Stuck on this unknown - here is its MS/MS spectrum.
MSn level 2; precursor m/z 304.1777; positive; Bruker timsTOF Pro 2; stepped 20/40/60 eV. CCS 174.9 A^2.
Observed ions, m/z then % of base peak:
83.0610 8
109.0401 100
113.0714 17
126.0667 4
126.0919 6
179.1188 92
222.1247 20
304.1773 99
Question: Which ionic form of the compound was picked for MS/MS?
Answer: [M+H]+
Question: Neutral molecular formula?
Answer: C15H21N5O2
Question: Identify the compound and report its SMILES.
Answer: CCc1nnc(CC2CCC(NC(=O)c3ccnn3C)C2)o1
